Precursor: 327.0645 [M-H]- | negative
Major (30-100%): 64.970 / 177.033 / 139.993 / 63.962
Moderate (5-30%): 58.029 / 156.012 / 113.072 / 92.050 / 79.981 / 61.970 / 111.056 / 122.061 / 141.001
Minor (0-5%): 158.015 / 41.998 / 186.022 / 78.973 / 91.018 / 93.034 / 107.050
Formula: C13H16N2O6S
Fragments: 177.033 C5H9N2O3S-; 156.012 C6H6NO2S-; 139.993 C6H4O2S-; 113.072 C5H9N2O-; 79.981 H2NO2S-; 64.970 HO2S-; 63.962 O2S-; 58.029 C2H4NO-
Smiles: COc1ccc(S(=O)(=O)NC2CC(=O)N(C)C2)cc1C(=O)O
Instrument: Orbitrap ID-X
Collision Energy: NCE 60%
